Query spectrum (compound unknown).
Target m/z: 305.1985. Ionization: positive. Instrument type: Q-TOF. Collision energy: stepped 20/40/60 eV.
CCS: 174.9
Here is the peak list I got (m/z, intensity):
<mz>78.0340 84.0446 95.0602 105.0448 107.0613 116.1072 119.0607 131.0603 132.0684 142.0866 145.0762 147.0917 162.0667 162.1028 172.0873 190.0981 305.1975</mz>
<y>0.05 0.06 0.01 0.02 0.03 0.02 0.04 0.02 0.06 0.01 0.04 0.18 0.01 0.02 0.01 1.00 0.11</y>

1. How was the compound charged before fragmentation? [M+H]+
2. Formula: C16H24N4O2
3. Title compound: 2,5-dimethyl-N-[1-(pyridin-2-yl)pyrrolidin-3-yl]morpholine-4-carboxamide
4. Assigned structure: CC1CN(C(=O)NC2CCN(c3ccccn3)C2)C(C)CO1
